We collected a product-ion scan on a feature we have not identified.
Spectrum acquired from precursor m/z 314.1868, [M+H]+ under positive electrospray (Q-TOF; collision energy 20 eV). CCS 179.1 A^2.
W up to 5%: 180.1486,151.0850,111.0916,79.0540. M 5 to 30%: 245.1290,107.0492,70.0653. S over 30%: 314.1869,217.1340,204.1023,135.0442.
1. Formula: C18H23N3O2
2. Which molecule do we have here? 4-{1-[2-(furan-2-yl)cyclopropanecarbonyl]pyrrolidin-2-yl}-1,3,5-trimethyl-1H-pyrazole
3. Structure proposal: Cc1nn(C)c(C)c1C1CCCN1C(=O)C1CC1c1ccco1
